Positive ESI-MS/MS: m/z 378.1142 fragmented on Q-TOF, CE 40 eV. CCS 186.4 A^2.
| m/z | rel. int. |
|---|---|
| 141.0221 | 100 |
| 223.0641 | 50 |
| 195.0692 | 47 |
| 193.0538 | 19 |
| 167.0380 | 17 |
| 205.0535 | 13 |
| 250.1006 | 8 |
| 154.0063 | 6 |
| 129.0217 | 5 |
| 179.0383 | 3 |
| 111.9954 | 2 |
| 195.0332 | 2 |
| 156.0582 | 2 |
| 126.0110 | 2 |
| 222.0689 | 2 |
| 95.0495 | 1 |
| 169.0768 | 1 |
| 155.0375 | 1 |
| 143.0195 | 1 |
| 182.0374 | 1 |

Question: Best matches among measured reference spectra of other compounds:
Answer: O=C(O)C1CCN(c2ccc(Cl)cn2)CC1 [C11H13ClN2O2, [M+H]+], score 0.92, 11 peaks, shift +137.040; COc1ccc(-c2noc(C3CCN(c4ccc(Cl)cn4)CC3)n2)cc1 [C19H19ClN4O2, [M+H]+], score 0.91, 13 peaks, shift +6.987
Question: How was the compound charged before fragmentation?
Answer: [M+H]+
Question: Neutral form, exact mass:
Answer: 377.1062
Question: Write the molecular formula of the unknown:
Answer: C19H21Cl2N3O
Question: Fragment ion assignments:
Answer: 250.1006 C14H17ClNO+; 223.0641 C11H12ClN2O+; 205.0535 C11H10ClN2+; 195.0692 C10H12ClN2+; 167.0380 C8H8ClN2+; 154.0063 C7H5ClNO+; 141.0221 C6H6ClN2+; 129.0217 C5H6ClN2+
Question: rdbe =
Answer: 10
Question: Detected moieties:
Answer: amide, benzene ring, pyridine, piperidine, aryl chloride
Question: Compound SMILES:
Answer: CCN(C(=O)C1CCN(c2ccc(Cl)cn2)CC1)c1ccccc1Cl
